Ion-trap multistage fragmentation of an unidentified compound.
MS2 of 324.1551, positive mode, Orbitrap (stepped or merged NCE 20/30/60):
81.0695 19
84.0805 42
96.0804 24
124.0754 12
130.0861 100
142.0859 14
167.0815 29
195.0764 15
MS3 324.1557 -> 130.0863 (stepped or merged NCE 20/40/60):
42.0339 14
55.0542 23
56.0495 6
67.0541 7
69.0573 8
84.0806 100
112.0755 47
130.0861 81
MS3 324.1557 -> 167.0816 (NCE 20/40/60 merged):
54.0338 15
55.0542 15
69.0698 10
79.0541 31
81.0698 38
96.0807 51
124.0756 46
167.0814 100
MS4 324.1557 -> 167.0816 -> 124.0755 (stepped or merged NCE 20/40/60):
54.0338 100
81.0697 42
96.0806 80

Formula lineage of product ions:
C15H22N3O5+ -(C9H10N2O3)-> C6H12NO2+
C15H22N3O5+ -(C7H11NO3)-> C8H11N2O2+ -(CHNO)-> C7H10NO+
ADDUCT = [M+H]+
FORMULA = C15H21N3O5
SMILES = CC1(C(=O)O)CCN(C(=O)C2CCC3(CC2)NC(=O)NC3=O)C1
